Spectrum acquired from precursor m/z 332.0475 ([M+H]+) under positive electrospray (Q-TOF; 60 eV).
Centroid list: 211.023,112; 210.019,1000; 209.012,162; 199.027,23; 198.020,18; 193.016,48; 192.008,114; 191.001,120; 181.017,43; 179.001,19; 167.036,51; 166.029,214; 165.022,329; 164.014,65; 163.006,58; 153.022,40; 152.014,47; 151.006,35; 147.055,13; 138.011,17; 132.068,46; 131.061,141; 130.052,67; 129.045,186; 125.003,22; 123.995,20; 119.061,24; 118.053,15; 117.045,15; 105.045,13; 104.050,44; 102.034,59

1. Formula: C12H14ClN3O4S
2. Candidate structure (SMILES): c12ncc(S(=O)(=O)NC)cc1n(C)c(C(=O)OCC)c2Cl
